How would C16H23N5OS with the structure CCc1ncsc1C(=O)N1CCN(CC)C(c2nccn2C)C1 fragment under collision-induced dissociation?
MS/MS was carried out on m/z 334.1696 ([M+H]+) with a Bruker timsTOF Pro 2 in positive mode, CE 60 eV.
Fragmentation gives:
83.061  28 (C4H7N2+), 85.011  35, 97.077  16 (C5H9N2+), 111.092  11 (C6H11N2+), 112.022  23 (C5H6NS+), 112.100  18 (C6H12N2+), 113.006  4, 140.017  100 (C6H6NOS+), 194.075  2 (C9H12N3S+)
CCS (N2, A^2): 173.8
